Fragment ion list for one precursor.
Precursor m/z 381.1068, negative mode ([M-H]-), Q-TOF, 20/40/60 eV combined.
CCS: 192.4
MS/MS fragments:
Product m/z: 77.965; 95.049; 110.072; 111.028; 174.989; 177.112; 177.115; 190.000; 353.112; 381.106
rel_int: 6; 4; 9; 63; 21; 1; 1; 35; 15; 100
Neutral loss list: CO (carbon monoxide) to 353.112
Elemental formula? C16H22N4O3S2
Candidate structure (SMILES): Cn1nc(C)cc1N1CCCC(NS(=O)(=O)c2cc(C)c(C)s2)C1=O
